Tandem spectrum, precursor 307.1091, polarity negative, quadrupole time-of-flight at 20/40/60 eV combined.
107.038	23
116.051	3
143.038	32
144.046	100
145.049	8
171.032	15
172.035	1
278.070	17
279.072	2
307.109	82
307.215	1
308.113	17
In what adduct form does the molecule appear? [M-H]-. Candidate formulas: C18H16N2O3 (+0.9 ppm), C13H17ClN6O (+3.7 ppm), C16H13FN6 (-7.1 ppm); 43 CHNOPSFCl formulas within 10 ppm. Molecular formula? C18H16N2O3. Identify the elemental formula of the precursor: C18H15N2O3-. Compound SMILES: CCOc1ccc(NC(=O)c2c[nH]c(=O)c3ccccc23)cc1. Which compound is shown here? N-(4-ethoxyphenyl)-1-oxo-1,2-dihydroisoquinoline-4-carboxamide.
